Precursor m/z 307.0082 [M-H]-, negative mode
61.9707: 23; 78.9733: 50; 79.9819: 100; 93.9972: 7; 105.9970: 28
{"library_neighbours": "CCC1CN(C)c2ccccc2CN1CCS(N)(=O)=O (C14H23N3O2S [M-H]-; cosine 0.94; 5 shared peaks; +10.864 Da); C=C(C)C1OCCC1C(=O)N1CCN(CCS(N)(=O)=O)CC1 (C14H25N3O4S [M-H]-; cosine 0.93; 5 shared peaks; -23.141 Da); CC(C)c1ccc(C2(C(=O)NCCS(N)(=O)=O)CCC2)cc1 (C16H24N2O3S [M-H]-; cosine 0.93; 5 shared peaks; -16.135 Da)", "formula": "C11H14Cl2N2O2S", "smiles": "NS(=O)(=O)CCN1CCc2cc(Cl)cc(Cl)c2C1", "instrument": "Bruker timsTOF Pro 2", "collision_energy": "40 eV", "ccs": "171.8"}
